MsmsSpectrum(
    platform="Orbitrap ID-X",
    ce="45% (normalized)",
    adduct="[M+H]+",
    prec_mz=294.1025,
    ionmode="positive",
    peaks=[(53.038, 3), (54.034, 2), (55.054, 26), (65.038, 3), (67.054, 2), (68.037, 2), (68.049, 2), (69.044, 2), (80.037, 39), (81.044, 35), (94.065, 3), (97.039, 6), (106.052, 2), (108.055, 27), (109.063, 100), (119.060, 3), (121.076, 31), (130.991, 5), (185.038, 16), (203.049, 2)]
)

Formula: C12H15N5O2S
Smiles: CN(c1cnccn1)S(=O)(=O)c1cnn(C2CCC2)c1
